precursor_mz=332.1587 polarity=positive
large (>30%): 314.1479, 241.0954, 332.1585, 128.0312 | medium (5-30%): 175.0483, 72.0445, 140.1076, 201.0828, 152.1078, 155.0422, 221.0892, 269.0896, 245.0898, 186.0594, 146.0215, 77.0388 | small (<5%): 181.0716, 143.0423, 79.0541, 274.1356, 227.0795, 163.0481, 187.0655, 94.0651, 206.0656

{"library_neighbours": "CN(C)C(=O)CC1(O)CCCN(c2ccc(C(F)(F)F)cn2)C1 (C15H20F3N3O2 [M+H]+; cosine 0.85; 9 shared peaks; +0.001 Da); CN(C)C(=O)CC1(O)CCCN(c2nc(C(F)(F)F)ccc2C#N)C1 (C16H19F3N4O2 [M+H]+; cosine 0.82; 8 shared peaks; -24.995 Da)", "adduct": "[M+H]+", "neutral_mass": "331.1508", "candidate_formulas": "C15H20F3N3O2 (+2.0 ppm), C13H25F3NO3P (-3.0 ppm), C9H22FN5O7 (+3.3 ppm), C11H27Cl2N5O2 (-8.3 ppm), C13H28F2NO2PS (-9.7 ppm); 43 CHNOPSFCl formulas within 10 ppm", "formula": "C15H20F3N3O2", "precursor_ion": "C15H21F3N3O2+", "fragments": "314.1479 C15H19F3N3O+; 241.0954 C12H12F3N2+; 128.0312 C6H4F2N+", "smiles": "CN(C)C(=O)CC1(O)CCCN(c2ncccc2C(F)(F)F)C1", "instrument": "Bruker timsTOF Pro 2", "collision_energy": "stepped 20/40/60 eV", "ccs": "165.6"}
